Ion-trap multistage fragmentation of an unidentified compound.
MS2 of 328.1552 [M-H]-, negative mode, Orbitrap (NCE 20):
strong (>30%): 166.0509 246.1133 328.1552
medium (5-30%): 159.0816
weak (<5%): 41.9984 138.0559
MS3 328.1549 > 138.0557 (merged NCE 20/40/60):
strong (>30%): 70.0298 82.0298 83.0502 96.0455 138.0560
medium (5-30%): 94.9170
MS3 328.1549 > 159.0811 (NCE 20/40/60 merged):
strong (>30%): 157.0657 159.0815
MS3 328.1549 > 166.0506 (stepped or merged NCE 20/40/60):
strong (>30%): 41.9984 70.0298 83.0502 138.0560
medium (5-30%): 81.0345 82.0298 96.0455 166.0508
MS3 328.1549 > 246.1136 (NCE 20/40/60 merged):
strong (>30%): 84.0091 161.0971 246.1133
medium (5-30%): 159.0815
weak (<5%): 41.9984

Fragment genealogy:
C19H22NO4- -(C12H14O2)-> C7H8NO2-
C19H22NO4- -(C8H11NO3)-> C11H11O-
C19H22NO4- -(C11H14O)-> C8H8NO3-
C19H22NO4- -(C5H6O)-> C14H16NO3-
What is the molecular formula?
C19H23NO4
Structure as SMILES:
Cc1ccc(C(O)CNC(=O)C2(c3ccccc3)CCOCC2)o1
